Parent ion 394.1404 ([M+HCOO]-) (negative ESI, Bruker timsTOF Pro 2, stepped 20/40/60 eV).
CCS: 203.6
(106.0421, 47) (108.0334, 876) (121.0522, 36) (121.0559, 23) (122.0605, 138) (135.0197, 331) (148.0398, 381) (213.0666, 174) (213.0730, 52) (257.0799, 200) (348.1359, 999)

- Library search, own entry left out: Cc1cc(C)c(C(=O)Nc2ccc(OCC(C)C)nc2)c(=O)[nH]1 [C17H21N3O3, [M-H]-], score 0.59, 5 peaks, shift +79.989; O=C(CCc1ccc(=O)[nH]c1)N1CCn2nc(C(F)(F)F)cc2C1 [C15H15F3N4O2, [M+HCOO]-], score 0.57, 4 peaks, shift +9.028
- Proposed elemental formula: C20H19N3O3
- Annotate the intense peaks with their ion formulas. 348.1359 C20H18N3O3-; 148.0398 C8H6NO2-; 135.0197 C6H3N2O2-; 122.0605 C7H8NO-; 108.0334 C5H4N2O-
- Any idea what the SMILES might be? O=C(NCc1cccc(O)c1)Nc1ccc(OCc2ccccc2)nc1
